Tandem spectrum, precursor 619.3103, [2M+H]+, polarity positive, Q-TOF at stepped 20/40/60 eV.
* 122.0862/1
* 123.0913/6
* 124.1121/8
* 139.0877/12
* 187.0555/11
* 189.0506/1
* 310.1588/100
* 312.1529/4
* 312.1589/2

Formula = C15H23N3O2S
Fragments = 124.1121 C8H14N+, 123.0913 C7H11N2+
Smiles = CN(C)c1ccc(S(=O)(=O)N2CCCC2C2CCC2)cn1
